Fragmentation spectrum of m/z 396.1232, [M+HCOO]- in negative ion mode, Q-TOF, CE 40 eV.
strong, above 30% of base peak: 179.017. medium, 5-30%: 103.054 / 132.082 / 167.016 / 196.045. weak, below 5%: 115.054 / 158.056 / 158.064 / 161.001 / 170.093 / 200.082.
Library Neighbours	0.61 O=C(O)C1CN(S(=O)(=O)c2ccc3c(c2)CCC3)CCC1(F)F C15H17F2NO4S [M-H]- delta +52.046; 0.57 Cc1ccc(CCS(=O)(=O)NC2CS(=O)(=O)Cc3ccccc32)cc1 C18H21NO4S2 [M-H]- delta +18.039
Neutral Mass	351.1253
Candidate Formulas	C16H21N3O4S (-0.8 ppm), C17H17N7S (-4.6 ppm), C16H21F4NOS (-8.5 ppm), C19H17N3O4 (+8.8 ppm); 75 CHNOPSFCl formulas within 10 ppm
Formula	C16H21N3O4S
Fragments	179.017 C9H7O2S-, 167.016 C8H7O2S-, 132.082 C9H10N-
Groups	lactam, sulfone, urea, benzene ring
Smiles	CN1CCCC(NC(=O)NCC2CS(=O)(=O)c3ccccc32)C1=O
